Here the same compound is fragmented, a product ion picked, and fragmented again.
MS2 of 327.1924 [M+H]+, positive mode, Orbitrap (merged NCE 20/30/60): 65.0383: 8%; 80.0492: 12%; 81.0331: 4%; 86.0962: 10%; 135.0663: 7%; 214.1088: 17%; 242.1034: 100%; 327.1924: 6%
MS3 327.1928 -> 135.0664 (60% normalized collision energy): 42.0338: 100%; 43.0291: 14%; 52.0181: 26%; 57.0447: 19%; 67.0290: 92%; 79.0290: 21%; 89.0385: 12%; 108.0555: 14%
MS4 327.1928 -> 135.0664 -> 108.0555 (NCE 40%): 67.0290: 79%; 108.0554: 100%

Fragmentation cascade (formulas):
C17H23N6O+ -(C11H16N2O)-> C6H7N4+ -(CHN)-> C5H6N3+
Formula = C17H22N6O
Smiles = Cc1nnc2ccc(NCC(c3ccco3)N3CCCCC3)nn12
